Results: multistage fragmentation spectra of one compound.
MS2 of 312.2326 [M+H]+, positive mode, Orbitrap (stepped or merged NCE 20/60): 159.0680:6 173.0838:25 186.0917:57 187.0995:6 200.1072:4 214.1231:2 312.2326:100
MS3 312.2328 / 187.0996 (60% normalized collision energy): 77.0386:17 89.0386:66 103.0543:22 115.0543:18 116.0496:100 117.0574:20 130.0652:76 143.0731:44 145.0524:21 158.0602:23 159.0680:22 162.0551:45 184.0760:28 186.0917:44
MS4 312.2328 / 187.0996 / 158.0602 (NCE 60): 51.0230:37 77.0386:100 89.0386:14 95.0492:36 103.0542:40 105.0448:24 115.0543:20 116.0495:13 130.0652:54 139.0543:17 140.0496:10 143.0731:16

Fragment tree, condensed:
C21H30NO+, minus C9H17 gives C12H13NO+, minus C2H5 gives C10H8NO+
Question: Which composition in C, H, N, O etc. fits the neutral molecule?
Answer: C21H29NO
Question: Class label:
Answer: Quinolones and derivatives
Question: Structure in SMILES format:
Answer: CCCCC=CCCCCCc1cc(=O)c2ccccc2n1C
Question: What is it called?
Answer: (Z)-1-Methyl-2-(undec-6-enyl)quinolin-4(1H)-one
Question: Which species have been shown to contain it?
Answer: Tetradium ruticarpum
